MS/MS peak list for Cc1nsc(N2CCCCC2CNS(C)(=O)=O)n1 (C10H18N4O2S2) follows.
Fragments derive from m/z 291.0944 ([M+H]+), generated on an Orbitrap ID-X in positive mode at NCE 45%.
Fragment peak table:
strong (>30%): 81.070 [C6H9+] 128.028 [C4H6N3S+] 138.103 142.044 [C5H8N3S+] 182.075 [C8H12N3S+] 196.091 [C9H14N3S+]
medium (5-30%): 171.083 291.095 [C10H19N4O2S2+]
